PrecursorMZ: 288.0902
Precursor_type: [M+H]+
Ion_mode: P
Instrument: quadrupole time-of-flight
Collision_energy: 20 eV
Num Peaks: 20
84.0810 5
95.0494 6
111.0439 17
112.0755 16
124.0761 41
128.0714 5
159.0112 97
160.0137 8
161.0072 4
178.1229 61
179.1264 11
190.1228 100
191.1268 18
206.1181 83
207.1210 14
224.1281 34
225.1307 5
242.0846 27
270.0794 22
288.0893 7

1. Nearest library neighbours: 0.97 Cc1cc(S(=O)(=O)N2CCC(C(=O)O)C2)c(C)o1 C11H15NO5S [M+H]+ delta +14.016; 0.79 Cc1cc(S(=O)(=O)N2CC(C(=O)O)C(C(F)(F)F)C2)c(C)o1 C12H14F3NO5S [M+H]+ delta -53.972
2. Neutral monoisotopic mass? 287.0827
3. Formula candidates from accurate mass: C12H17NO5S (+0.6 ppm), C9H15F2NO7 (+4.4 ppm), C10H20ClFNO3P (-8.4 ppm), C9H19Cl2N3O3 (+9.0 ppm), C11H20Cl2FNO2 (-9.0 ppm); 37 CHNOPSFCl formulas within 10 ppm
4. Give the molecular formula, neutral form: C12H17NO5S
5. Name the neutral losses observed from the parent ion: H2O (water) to 270.0794; CH2O2 (formic acid (or H2O + CO)) to 242.0846
6. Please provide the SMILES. Cc1cc(S(=O)(=O)N2CC(C)C(C(=O)O)C2)c(C)o1
